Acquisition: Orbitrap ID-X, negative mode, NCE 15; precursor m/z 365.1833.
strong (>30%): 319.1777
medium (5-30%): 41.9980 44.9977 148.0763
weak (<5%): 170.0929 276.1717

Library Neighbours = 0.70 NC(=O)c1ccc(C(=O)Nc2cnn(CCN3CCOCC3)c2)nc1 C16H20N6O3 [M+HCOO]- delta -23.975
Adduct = [M+HCOO]-
Formula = C16H24N4O3
Diagnostic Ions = 41.9980 = cyanate
Smiles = C(=O)(CNC(C)(C(N)=O)c1ccccc1)NC(C)C(=O)N(C)C
